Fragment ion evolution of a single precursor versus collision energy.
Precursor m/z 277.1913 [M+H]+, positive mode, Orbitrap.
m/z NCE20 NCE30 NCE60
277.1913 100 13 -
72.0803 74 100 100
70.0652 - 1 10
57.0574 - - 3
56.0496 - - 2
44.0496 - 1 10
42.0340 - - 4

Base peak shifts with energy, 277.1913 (C16H25N2O2+) first, then 72.0803 (C4H10N+) at the top of the ramp.
- Which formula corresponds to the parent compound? C16H24N2O2
- Structure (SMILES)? CN(C)CCOc1cccc(NC(=O)C2CCCC2)c1
